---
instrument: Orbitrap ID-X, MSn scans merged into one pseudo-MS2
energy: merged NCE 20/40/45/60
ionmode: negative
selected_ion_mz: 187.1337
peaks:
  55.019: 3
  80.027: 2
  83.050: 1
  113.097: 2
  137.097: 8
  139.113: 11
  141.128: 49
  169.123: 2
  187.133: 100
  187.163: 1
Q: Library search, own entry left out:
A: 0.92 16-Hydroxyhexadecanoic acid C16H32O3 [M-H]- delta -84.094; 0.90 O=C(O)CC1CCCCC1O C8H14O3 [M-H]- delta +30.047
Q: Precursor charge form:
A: [M-H]-
Q: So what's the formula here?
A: C10H20O3
Q: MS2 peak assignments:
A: 141.128 C9H17O-; 139.113 C9H15O-; 137.097 C9H13O-
Q: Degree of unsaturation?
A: 1
Q: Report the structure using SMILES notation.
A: CCCCCCCCC(O)C(=O)O
Q: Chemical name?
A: hydroxydecanoic acid
